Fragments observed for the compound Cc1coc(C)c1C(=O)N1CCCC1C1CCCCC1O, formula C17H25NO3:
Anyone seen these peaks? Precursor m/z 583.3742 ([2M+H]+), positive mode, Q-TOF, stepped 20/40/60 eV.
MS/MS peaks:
{"mass": [152.1425,174.0939,274.1792,292.1899],
 "I": [0.05,0.04,0.13,1.00],
 "assignment": ["C10H18N+","","C17H24NO2+","C17H26NO3+"]}
Ion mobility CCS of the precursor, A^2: 224.8
